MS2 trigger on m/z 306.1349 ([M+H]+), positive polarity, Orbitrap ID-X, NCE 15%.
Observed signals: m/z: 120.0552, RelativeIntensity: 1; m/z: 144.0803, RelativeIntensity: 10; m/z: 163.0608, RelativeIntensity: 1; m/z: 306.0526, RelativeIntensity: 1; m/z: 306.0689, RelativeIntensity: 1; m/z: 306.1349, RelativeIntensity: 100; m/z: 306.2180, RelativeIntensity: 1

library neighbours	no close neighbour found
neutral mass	305.1277
formula	C17H15N5O
fragments	144.0803 C10H10N+
smiles	c12ccc(C(=O)NCCc3c[nH]c4ccccc34)nn1ccn2
name	N-[2-(1H-indol-3-yl)ethyl]imidazo[1,2-b]pyridazine-6-carboxamide
